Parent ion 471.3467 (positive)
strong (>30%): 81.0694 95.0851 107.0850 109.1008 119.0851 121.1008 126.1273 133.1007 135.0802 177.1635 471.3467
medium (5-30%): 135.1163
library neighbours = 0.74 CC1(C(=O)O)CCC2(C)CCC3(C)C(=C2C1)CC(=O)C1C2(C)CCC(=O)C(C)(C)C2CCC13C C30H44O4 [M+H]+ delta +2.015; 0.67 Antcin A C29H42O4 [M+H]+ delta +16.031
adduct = [M+H]+
neutral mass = 470.3396
candidate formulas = C30H46O4 (-0.4 ppm), C31H47FS (+2.5 ppm), C21H45F3N6S (+3.3 ppm); 24 CHNOPSFCl formulas within 5 ppm
formula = C30H46O4
class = Lipids and lipid-like molecules > Prenol lipids > Triterpenoids
np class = Terpenoids; Triterpenoids; Oleanane triterpenoids
smiles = CC1(C(=O)O)CCC2(C)CCC3(C)C(=CC(=O)C4C5(C)CCC(O)C(C)(C)C5CCC43C)C2C1
reported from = Glycyrrhiza uralensis, Glycyrrhiza glabra, Glycyrrhiza inflata
instrument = Orbitrap ID-X
collision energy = merged NCE 20/45/60
